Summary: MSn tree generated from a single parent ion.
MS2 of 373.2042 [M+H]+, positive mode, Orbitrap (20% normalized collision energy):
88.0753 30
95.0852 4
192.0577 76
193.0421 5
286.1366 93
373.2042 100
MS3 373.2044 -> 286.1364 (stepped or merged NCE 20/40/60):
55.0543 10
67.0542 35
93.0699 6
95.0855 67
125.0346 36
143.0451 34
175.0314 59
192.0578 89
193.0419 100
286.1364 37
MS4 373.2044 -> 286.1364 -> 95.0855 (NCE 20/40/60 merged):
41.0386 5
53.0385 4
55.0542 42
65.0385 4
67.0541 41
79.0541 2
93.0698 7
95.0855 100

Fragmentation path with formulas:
C17H27F2N4O3+ -(C4H9NO)-> C13H18F2N3O2+ -(C6H7F2N3O2)-> C7H11+
1. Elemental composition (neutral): C17H26F2N4O3
2. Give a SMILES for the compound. Cn1nc(C(=O)NCC2(N3CCOCC3)CCCCC2)cc1OC(F)F
